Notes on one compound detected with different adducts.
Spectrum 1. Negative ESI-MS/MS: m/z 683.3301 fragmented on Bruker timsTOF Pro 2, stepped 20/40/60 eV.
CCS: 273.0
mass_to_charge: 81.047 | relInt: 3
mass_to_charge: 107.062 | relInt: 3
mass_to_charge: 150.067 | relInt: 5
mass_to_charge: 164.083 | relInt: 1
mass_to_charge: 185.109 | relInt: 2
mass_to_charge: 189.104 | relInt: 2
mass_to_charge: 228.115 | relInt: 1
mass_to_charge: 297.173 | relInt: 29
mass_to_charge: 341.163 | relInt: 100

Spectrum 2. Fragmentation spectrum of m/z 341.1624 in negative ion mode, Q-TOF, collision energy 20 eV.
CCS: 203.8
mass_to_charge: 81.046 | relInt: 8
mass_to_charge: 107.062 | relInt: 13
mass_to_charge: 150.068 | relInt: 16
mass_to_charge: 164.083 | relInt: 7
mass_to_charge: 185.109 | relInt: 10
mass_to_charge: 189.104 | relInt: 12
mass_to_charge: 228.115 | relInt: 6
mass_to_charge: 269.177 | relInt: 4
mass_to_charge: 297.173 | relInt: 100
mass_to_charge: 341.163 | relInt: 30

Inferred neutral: 342.1687 from 683.3301 as [2M-H]-; 342.1697 from 341.1624 as [M-H]-
Molecular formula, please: C18H22N4O3
Write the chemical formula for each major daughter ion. from the [2M-H]- precursor, 341.163 C18H21N4O3-; 297.173 C17H21N4O-; 150.067 C7H8N3O-; 81.047 C4H5N2-
Please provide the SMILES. Cc1ccc(N2CCN(C(=O)c3cc(C(=O)O)nn3C)CC2)c(C)c1
